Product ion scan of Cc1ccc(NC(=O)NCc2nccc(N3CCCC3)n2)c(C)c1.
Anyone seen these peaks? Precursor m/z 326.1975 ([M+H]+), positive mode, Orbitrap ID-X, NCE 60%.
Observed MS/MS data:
Ion m/z: 70.0649, 93.0445, 108.0806, 150.1024, 162.1024, 179.1291, 205.1084
height: 50, 7, 4, 23, 14, 100, 40
ion: C4H8N+, C5H5N2+, C7H10N+, C8H12N3+, C9H12N3+, C9H15N4+, C10H13N4O+
